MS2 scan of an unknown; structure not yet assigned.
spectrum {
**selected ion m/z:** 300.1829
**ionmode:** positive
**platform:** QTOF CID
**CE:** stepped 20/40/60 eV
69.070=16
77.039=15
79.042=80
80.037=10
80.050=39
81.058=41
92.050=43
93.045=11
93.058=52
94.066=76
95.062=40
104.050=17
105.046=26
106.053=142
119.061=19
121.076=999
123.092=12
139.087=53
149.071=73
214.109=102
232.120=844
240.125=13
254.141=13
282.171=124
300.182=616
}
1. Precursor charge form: [M+H]+
2. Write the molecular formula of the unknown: C16H21N5O
3. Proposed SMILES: CC(C1CC1)n1nccc1NC(=O)c1cc(N(C)C)ccn1
